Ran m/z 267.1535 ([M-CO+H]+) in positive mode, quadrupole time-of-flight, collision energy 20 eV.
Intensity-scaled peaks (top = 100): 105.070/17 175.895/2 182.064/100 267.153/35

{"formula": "C15H22N2O2S", "smiles": "CC(C)CC1C(=O)NCCN1C(=O)CCc1ccsc1", "name": "3-(2-methylpropyl)-4-[3-(thiophen-3-yl)propanoyl]piperazin-2-one"}
